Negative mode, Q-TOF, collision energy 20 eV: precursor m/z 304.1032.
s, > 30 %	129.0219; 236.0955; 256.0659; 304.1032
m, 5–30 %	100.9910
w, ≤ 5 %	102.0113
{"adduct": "[M-H]-", "candidate_formulas": "C13H18ClF2N3O (-0.6 ppm), C10H21F2NO5S (-1.2 ppm), C8H15F4N5O3 (-2.1 ppm), C13H20FNO4S (+2.5 ppm), C10H19ClF3N3O2 (-4.3 ppm); 36 CHNOPSFCl formulas within 10 ppm", "formula": "C13H18ClF2N3O", "smiles": "CCn1ncc(Cl)c1C(=O)NC1(C(F)F)CCCCC1", "name": "4-chloro-N-[1-(difluoromethyl)cyclohexyl]-1-ethyl-1H-pyrazole-5-carboxamide"}
